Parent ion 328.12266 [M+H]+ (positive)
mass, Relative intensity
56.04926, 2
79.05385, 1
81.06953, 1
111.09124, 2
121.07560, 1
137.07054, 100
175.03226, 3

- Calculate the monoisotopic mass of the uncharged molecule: 327.1154
- Formulas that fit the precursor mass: C16H17N5OS (0.0 ppm), C10H16F3N5O4 (-0.2 ppm), C8H19ClFN9S (-0.9 ppm), C11H20F2N3O4P (-1.7 ppm); 24 CHNOPSFCl formulas within 5 ppm
- Top-ranked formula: C16H17N5OS
- Annotate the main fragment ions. 175.03226 C9H7N2S+, 137.07054 C7H9N2O+
- Report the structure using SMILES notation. Cc1nn(C)c(C)c1C(=O)NCc1nccnc1-c1ccsc1
- MS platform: Orbitrap ID-X
- Collision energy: NCE 60%
